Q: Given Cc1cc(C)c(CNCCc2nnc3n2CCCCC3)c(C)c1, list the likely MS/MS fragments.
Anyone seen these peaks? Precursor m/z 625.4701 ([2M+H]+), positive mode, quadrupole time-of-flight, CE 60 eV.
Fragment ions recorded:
(133.1022 100)
(152.1192 6)
(181.1459 33)
(313.2400 12)
